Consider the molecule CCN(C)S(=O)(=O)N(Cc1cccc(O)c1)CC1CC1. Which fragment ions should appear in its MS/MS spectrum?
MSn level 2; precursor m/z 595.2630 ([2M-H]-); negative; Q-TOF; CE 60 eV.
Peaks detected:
<5%: 164.115
5-30%: 107.051; 163.055; 164.107
>30%: 191.086
Ion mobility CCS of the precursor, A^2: 233.2
